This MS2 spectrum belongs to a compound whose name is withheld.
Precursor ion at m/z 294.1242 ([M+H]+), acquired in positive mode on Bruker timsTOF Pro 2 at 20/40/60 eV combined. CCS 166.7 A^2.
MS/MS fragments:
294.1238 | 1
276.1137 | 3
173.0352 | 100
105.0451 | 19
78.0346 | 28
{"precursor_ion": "C17H16N3O2+", "fragments": "173.0352 C9H5N2O2+", "formula": "C17H15N3O2", "smiles": "n1cc(C(=O)Nc2cc(C)ccc2C)c(=O)n2ccccc12", "name": "N-(2,5-dimethylphenyl)-4-oxo-4H-pyrido[1,2-a]pyrimidine-3-carboxamide"}
